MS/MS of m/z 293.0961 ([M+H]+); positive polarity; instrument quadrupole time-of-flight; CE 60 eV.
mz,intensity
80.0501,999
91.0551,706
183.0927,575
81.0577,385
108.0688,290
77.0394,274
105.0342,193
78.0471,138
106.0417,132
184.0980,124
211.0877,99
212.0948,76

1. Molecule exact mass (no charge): 292.0882
2. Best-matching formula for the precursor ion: C14H17N2O3S+
3. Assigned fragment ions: 108.0688 C6H8N2+, 106.0417 C7H6O+, 105.0342 C7H5O+, 91.0551 C7H7+, 80.0501 C5H6N+, 78.0471 C6H6+, 77.0394 C6H5+
4. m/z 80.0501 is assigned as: C5H6N+
5. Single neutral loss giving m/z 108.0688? C8H9O3S
6. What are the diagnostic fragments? 77.0394 = phenyl
7. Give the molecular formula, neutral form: C14H16N2O3S
8. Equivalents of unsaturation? 8
9. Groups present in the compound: methoxy; aniline nitrogen; sulfonamide; benzene ring; pyridine
10. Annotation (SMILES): COc1ccc(S(=O)(=O)Nc2cc(C)ccn2)cc1C
